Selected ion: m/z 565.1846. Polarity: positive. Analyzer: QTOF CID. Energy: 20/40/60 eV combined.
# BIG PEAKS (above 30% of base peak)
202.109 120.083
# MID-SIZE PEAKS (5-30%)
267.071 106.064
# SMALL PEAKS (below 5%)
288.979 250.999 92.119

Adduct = [2M+H]+
Formula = C10H14N6O2S
Fragments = 106.064 C7H8N+
Rdbe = 7
Groups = primary amine, sulfonamide, benzene ring
Smiles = c1cc(S(=O)(=O)Nc2nnn(C)n2)ccc1C(C)N
